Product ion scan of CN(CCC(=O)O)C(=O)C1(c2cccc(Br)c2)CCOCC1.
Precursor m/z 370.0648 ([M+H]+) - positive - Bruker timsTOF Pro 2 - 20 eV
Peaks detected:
104.071:6 194.981:2 239.007:100 352.056:9 370.066:9
CCS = 172.3
